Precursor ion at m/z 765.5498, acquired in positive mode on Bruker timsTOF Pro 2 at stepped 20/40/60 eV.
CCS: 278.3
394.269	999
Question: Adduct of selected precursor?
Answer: [2M+Na]+
Question: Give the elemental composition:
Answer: C20H33N7
